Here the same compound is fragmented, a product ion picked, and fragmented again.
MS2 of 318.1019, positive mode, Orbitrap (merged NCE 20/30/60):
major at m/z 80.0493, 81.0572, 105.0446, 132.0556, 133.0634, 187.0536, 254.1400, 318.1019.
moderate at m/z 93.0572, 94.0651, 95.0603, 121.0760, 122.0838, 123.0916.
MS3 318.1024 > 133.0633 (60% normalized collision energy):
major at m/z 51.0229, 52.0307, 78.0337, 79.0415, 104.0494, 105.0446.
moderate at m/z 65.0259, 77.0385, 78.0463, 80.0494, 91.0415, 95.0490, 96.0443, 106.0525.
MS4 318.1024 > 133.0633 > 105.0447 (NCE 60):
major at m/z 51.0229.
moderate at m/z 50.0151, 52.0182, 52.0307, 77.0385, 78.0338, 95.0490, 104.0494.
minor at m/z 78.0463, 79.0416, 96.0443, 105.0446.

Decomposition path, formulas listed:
C14H16N5O2S+ -(C7H9N2O2S)-> C7H7N3+ -(CH2N)-> C6H5N2+
Adduct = [M+H]+
Formula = C14H15N5O2S
Smiles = Cn1nc(C2CC2)cc1S(=O)(=O)Nc1cccc2[nH]ncc12
